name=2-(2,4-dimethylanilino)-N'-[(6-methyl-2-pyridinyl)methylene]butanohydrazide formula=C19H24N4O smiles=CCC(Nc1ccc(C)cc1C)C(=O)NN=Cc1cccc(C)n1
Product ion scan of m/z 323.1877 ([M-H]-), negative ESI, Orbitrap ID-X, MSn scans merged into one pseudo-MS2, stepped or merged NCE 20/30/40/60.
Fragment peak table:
moz: [40.0190, 41.9981, 65.0392, 90.0344, 103.0424, 104.0500, 106.0657, 120.0812, 130.0657, 132.0560, 134.0713, 158.0967, 160.1123, 205.1332, 323.1855]
intensity: [37, 108, 115, 76, 36, 29, 481, 37, 28, 24, 966, 67, 106, 706, 999]
